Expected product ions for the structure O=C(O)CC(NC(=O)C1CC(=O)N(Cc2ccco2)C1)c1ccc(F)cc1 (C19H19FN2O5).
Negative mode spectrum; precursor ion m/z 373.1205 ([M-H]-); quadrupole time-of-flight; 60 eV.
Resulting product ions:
[70.0305,13] [98.0251,100] [121.0453,4] [127.0517,9]
Ion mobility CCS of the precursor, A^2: 192.2
